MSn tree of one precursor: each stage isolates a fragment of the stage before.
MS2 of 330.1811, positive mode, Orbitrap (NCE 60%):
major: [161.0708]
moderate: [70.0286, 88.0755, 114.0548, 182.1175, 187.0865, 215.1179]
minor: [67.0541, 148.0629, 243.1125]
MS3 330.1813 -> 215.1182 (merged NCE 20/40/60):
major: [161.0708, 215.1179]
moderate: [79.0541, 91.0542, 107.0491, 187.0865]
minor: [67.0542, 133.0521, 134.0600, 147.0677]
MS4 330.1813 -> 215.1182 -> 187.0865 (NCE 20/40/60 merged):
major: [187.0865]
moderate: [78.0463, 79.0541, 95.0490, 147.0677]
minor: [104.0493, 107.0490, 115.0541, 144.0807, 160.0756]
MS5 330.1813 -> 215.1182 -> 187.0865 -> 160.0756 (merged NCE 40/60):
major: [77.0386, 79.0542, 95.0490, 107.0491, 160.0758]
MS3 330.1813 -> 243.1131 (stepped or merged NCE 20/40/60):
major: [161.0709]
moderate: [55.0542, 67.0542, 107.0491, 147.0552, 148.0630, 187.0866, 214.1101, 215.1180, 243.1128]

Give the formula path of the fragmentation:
C18H24N3O3+ -(C5H9NO2)-> C13H15N2O+ -(C2H4)-> C11H11N2O+ -(CHN)-> C10H10NO+
C18H24N3O3+ -(C4H9NO)-> C14H15N2O2+
- Give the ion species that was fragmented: [M+H]+
- Candidate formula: C18H23N3O3
- Putative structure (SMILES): Cc1ccc2oc(N3CCC(C(=O)N4CCOCC4)CC3)nc2c1
